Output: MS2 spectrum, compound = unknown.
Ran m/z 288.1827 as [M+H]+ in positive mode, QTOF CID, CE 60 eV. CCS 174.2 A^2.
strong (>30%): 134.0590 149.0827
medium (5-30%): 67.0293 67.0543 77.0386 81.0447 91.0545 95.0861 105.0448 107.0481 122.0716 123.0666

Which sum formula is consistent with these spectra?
C15H21N5O
Functional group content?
amide, pyrazole
Structural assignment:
CCc1nn(C)c2[nH]nc(NC(=O)C3CC4CCC3C4)c12
